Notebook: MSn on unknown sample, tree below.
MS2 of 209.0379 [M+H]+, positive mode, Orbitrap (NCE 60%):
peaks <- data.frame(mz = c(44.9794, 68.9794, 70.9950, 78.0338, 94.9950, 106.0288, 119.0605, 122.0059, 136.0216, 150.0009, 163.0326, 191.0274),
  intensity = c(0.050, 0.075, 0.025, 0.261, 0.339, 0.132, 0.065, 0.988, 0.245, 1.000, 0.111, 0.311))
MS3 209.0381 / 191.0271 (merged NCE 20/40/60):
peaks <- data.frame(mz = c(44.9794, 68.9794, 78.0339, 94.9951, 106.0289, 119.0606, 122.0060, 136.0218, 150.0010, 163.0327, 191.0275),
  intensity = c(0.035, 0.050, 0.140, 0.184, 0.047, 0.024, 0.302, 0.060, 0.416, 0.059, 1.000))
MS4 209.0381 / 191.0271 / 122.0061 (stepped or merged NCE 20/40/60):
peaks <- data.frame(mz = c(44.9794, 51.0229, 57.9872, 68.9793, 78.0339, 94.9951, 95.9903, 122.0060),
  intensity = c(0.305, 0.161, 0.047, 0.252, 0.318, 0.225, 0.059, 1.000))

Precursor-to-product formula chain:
C9H9N2O2S+, minus H2O gives C9H7N2OS+
{"formula": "C9H8N2O2S", "smiles": "c1[nH]cc(-c2csc(C)n2)c1C(=O)O"}
